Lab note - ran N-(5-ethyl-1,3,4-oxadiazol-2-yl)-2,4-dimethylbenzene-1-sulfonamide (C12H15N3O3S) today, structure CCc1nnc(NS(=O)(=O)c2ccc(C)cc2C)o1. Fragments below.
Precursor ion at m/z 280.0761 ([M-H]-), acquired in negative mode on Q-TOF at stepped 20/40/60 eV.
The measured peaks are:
<63.963, 30>
<103.969, 61>
<105.071, 92>
<111.044, 69>
<145.078, 28>
<169.033, 716>
<209.039, 999>
<280.077, 344>
Ion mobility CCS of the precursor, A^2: 164.7
